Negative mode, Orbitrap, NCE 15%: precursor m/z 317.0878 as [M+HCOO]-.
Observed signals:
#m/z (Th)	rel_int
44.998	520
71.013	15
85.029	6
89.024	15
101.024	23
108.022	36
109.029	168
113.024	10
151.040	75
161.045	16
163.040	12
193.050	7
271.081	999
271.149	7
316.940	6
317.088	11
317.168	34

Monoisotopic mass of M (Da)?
272.0896
Candidate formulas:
C12H16O7 (0.0 ppm), C13H15ClF2N2 (+1.5 ppm), C9H16F3N2O2P (-2.0 ppm), C6H17FN6OS2 (+2.5 ppm), C10H16ClF3N2O (-2.7 ppm); 17 CHNOPSFCl formulas within 5 ppm
Formula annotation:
C12H16O7
Determine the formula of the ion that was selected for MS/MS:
C13H17O9-
Structure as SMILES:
OCC1OC(Oc2ccc(O)cc2)C(O)C(O)C1O
Producer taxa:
Arctostaphylos uva-ursi, Pyrus communis and 45 more
